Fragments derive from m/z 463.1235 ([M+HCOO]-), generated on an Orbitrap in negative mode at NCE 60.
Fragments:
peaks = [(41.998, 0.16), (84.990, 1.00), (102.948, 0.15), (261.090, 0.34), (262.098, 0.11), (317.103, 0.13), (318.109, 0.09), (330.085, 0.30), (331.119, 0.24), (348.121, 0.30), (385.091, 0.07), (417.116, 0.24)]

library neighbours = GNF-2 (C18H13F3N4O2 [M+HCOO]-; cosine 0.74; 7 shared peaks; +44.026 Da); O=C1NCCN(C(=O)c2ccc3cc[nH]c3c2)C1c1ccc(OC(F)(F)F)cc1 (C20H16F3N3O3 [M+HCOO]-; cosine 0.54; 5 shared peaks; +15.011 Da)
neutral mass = 418.1253
formula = C20H17F3N4O3
precursor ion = C21H18F3N4O5-
fragments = 417.116 C20H16F3N4O3-; 331.119 C17H14F3N4-; 262.098 C16H12N3O-; 84.990 CF3O-; 41.998 CNO-
class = Organoheterocyclic compounds > Diazines > Pyrimidines and pyrimidine derivatives
groups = amide, alcohol, aniline nitrogen, benzene ring, pyrimidine, trifluoromethyl
smiles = O=C(NCCO)c1cccc(-c2cc(Nc3ccc(OC(F)(F)F)cc3)ncn2)c1
name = GNF-5
